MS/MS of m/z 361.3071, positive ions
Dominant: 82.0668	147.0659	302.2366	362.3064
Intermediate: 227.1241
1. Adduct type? [M+H]+
2. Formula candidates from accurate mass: C20H36N6 (-0.9 ppm), C22H39F3 (-1.6 ppm), C17H37FN6O (-4.1 ppm), C24H40O2 (-8.3 ppm); 7 CHNOPSFCl formulas within 10 ppm
3. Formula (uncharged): C20H36N6
4. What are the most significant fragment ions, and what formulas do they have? 302.2366 C17H28N5+; 147.0659 C7H7N4+; 82.0668 C5H8N+
5. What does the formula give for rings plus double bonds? 6
6. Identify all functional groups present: secondary amine; piperidine
7. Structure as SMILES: CC(C)NC1CCN(c2cncc(N3CCC(NC(C)C)CC3)n2)CC1
8. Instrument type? Bruker timsTOF Pro 2
9. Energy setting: 20/40/60 eV combined
10. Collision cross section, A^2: 202.7
